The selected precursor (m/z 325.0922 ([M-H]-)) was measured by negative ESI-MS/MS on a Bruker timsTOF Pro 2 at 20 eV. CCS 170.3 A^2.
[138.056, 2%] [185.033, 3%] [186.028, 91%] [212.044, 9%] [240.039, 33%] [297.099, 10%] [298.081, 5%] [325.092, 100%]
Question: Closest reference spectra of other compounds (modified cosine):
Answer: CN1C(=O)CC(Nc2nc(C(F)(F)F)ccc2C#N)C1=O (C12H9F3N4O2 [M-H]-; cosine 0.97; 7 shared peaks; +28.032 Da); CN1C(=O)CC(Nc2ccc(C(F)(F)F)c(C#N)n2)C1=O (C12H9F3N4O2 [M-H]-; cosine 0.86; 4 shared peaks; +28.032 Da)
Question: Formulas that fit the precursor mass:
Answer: C10H19ClN4O6 (+0.5 ppm), C14H13F3N4O2 (+1.3 ppm), C8H16ClFN8O3 (-7.1 ppm), C10H20Cl2N6O2 (-9.2 ppm); 70 CHNOPSFCl formulas within 10 ppm
Question: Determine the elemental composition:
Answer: C14H13F3N4O2
Question: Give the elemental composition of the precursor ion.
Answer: C14H12F3N4O2-
Question: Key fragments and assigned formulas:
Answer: 298.081 C13H11F3N3O2-, 297.099 C13H12F3N4O-, 240.039 C10H5F3N3O-, 212.044 C9H5F3N3-, 186.028 C7H3F3N3-
Question: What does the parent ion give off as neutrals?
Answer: CHN (hydrogen cyanide) to 298.081; CO (carbon monoxide) to 297.099
Question: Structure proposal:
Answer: CC(C)N1C(=O)CC(Nc2nc(C(F)(F)F)ccc2C#N)C1=O
Question: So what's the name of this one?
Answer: 2-{[2,5-dioxo-1-(propan-2-yl)pyrrolidin-3-yl]amino}-6-(trifluoromethyl)pyridine-3-carbonitrile
